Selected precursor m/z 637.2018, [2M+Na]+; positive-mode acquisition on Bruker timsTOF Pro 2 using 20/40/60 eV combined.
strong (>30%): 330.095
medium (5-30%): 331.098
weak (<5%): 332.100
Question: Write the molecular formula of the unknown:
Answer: C15H17NO6
